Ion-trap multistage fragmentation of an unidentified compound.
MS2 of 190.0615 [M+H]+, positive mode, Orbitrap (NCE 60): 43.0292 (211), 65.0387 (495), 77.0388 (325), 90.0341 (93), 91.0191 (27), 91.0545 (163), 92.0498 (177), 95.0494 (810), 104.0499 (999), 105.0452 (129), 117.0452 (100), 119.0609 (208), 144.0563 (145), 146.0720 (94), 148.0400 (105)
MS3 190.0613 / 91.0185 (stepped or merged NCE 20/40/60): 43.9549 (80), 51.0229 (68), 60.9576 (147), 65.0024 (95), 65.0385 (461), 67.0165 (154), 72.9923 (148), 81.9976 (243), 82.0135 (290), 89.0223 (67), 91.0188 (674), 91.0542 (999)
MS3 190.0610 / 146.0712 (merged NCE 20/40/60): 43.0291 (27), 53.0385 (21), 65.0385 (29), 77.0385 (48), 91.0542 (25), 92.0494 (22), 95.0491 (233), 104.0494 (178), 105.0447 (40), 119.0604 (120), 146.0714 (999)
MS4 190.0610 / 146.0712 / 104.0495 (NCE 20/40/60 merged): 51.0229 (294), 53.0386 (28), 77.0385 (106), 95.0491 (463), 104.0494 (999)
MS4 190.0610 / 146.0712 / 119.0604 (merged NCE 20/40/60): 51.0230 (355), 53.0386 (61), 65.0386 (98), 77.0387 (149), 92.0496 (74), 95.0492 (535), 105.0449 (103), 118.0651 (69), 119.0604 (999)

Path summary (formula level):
C9H8N3O2+, minus C3H5N3O gives C6H3O+
C9H8N3O2+, minus CO2 gives C8H8N3+, minus CH2N2 gives C7H6N+
C9H8N3O2+, minus CO2 gives C8H8N3+, minus CHN gives C7H7N2+
{"formula": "C9H7N3O2", "smiles": "O=C(O)c1ccc(-c2ncn[nH]2)cc1"}
